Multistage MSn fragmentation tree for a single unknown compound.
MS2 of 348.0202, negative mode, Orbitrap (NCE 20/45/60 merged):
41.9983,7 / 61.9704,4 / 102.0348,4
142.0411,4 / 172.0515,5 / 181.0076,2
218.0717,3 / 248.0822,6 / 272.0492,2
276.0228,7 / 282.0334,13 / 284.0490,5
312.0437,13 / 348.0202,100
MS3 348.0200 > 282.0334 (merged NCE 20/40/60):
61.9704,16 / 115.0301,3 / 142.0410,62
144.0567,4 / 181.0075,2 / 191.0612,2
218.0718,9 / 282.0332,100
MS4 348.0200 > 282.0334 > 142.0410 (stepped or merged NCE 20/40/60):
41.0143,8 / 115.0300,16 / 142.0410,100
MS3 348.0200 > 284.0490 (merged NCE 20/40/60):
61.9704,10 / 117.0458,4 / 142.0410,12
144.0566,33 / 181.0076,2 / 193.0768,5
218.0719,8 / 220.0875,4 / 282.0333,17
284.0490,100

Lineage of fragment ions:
C15H11ClN3O3S- -(CH3ClO)-> C14H8N3O2S- -(C6H4O2S)-> C8H4N3-
C15H11ClN3O3S- -(CHClO)-> C14H10N3O2S-
PRECURSOR_TYPE: [M-H]-. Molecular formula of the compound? C15H12ClN3O3S. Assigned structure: O=C(CCl)Nc1cccc(NC2=NS(=O)(=O)c3ccccc32)c1.
